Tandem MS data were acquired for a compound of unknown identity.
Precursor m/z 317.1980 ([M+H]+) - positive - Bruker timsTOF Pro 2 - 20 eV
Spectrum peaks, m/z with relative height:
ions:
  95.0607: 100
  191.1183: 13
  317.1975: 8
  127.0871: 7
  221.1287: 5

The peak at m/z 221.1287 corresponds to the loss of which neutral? C5H8N2. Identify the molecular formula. C17H24N4O2. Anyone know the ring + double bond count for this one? 8. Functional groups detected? amide, tertiary amine, furan, pyrazole. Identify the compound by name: 1-(5-ethylfuran-2-carbonyl)-4-[(1-methyl-1H-pyrazol-4-yl)methyl]-1,4-diazepane. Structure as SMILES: CCc1ccc(C(=O)N2CCCN(Cc3cnn(C)c3)CC2)o1.
